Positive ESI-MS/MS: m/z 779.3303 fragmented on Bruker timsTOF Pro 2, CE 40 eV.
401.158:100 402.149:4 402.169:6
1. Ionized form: [2M+Na]+
2. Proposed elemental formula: C21H22N4O3
